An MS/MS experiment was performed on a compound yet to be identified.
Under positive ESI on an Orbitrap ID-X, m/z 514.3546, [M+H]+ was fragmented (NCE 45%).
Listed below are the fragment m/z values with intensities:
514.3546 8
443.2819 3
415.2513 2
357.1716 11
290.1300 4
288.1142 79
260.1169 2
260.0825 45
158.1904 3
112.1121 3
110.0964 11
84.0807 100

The [M+H]+ assignment implies a neutral mass of 514.3546 - 1.0073 = 513.3473 Da.
Candidate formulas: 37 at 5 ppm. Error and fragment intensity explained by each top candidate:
C26H48ClF4N3 +0.1 ppm, 99%
C21H48FN7O4S +0.1 ppm, 82%
C24H45ClFN9 +0.5 ppm, 99%
C32H43N5O +1.1 ppm, 99%
C29H44FN5O2 -1.1 ppm, 78%
Result: C32H43N5O (+1.1 ppm, RDBE 14). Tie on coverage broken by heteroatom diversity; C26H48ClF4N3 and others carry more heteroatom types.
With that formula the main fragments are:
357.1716 C22H21N4O+, loss of C10H23N
288.1142 C18H14N3O+, loss of C14H30N2
260.0825 C16H10N3O+, loss of C16H34N2
110.0964 C7H12N+, loss of C25H32N4O
84.0807 C5H10N+, loss of C27H34N4O
Substructure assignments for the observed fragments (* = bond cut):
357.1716 *C(=O)c1ccc2nc(-c3ccc(C#N)cc3)c(CCCN3CCCC3)n2c1
288.1142 *CCCc1c(-c2ccc(C#N)cc2)nc2ccc(C(*)=O)cn12
260.0825 *Cc1c(-c2ccc(C#N)cc2)nc2ccc(C(*)=O)cn12
110.0964 *CCCN1CCCC1
Hence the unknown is CC(C)CCN(CCC(C)C)C(=O)c1ccc2nc(-c3ccc(C#N)cc3)c(CCCN3CCCC3)n2c1, corresponding to C32H43N5O.
